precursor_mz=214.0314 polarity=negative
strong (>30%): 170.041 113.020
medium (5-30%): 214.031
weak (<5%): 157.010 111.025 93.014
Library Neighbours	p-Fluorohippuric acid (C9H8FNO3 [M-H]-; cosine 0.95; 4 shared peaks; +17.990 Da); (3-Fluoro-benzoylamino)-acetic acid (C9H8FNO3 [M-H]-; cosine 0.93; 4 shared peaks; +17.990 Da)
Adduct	[M-H]-
Candidate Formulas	C5H6FN7S (-1.2 ppm), C6H14ClNO3S (+1.8 ppm), C12H6FNO2 (+2.0 ppm), C6H12Cl2FN3 (-2.6 ppm), C9H7F2NO3 (-3.4 ppm); 8 CHNOPSFCl formulas within 5 ppm
Formula	C9H7F2NO3
Fragments	170.041 C8H6F2NO-, 113.020 C6H3F2-
Smiles	O=C(O)CNC(=O)c1cc(F)cc(F)c1
Name	2-[(3,5-difluorophenyl)formamido]acetic acid
Instrument	Orbitrap ID-X
Collision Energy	NCE 20%
